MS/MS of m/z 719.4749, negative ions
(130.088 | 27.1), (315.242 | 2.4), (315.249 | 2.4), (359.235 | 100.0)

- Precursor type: [2M-H]-
- Composition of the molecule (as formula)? C21H32N2O3
- Which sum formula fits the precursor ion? C42H63N4O6-
- Assign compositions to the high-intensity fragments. 359.235 C21H31N2O3-, 130.088 C6H12NO2-
- Structure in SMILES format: CC(C)CC(NC(=O)C(C)N1CCC(Cc2ccccc2)CC1)C(=O)O
- Instrument: Bruker timsTOF Pro 2
- Energy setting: 60 eV
- CCS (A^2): 273.2
